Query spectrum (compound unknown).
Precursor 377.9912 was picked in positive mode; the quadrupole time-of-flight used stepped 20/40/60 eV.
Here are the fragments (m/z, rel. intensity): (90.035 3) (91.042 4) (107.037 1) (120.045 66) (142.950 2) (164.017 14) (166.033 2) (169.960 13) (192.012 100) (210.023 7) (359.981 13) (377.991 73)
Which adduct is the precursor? [M+H]+. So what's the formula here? C15H12BrN3O2S. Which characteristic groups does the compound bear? amide, pyridine, furan, thiazole, aryl bromide. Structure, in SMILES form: c1(NC(=O)c2csc(-c3ccc(C)o3)n2)ncc(Br)cc1C.
